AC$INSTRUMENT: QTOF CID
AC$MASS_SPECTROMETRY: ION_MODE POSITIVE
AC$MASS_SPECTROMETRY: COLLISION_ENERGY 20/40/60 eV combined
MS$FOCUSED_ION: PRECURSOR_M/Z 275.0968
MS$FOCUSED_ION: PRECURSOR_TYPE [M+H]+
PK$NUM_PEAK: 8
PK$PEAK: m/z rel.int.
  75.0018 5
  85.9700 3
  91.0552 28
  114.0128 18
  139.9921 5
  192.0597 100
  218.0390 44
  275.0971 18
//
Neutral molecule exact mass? 274.0888
Any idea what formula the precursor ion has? C13H15N4OS+
Exercise: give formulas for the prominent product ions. 218.0390 C10H8N3OS+; 192.0597 C9H10N3S+; 139.9921 C4H2N3OS+; 114.0128 C3H4N3S+; 91.0552 C7H7+
Label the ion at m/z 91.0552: C7H7+
Anyone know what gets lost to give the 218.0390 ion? C3H7N
Diagnostic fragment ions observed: 91.0552 = benzyl/tropylium
Chemical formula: C13H14N4OS
Double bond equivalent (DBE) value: 9
Annotated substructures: urea; benzene ring
Proposed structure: C1CC1NC(=O)Nc1nnc(Cc2ccccc2)s1
